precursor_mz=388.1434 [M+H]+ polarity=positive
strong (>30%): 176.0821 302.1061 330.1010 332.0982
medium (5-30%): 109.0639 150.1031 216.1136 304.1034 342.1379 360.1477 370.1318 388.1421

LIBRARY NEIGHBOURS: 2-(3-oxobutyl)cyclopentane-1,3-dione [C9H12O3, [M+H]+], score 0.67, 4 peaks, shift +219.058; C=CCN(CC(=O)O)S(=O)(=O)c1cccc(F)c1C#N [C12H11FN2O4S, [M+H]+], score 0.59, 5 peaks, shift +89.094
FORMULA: C20H22ClN3O3
FRAGMENTS: 330.1010 C17H17ClN3O2+, 302.1061 C16H17ClN3O+, 176.0821 C9H10N3O+
GROUPS: amide, benzene ring, pyridine, morpholine, aryl chloride
SMILES: CC1CN(c2ccc(NC(=O)C3Cc4cc(Cl)ccc4O3)cn2)CC(C)O1
NAME: 5-chloro-N-[6-(2,6-dimethylmorpholin-4-yl)pyridin-3-yl]-2,3-dihydro-1-benzofuran-2-carboxamide
INSTRUMENT: Bruker timsTOF Pro 2
COLLISION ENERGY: 40 eV
CCS: 205.1
